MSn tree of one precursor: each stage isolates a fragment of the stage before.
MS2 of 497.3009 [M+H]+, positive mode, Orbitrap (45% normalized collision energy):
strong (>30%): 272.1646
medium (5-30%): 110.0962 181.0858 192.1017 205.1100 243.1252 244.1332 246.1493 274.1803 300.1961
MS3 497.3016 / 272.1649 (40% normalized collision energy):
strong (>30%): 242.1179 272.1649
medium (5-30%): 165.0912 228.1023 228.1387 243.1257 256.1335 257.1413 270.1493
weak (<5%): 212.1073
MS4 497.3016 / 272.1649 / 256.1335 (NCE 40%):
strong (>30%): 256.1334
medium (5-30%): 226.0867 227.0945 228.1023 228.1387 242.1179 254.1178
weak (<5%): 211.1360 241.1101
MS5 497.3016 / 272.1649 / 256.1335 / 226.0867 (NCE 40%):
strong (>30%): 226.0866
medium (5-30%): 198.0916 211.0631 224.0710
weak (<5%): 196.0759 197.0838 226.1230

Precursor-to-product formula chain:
C29H41N2O5+, minus C12H19NO3 gives C17H22NO2+, minus CH4 gives C16H18NO2+, minus C2H6 gives C14H12NO2+
1. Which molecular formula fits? C29H40N2O5
2. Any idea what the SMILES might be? c1(OC)cc2c(cc1OC)C(CC1CC3c4cc(OC)c(OC)cc4CC[N+]3([O-])CC1CC)NCC2
3. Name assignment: challenge-213
